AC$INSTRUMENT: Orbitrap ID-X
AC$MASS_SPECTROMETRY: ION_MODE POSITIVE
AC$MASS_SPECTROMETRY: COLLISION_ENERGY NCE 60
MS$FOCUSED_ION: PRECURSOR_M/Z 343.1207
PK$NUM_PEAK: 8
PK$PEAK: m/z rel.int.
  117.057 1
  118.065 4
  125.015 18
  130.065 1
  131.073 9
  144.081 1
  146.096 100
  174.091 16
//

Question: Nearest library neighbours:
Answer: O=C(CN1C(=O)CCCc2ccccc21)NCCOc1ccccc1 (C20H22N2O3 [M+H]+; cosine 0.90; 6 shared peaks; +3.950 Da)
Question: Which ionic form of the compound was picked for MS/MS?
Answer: [M+H]+
Question: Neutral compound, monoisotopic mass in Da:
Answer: 342.1135
Question: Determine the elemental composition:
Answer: C19H19ClN2O2
Question: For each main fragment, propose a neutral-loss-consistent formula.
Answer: 174.091 C11H12NO+, 146.096 C10H12N+, 131.073 C9H9N+, 125.015 C7H6Cl+, 118.065 C8H8N+
Question: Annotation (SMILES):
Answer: CC1(C)C(=O)N(CC(=O)NCc2ccccc2Cl)c2ccccc21
Question: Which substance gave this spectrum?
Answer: N-[(2-CHLOROPHENYL)METHYL]-2-(3,3-DIMETHYL-2-OXO-2,3-DIHYDRO-1H-INDOL-1-YL)ACETAMIDE
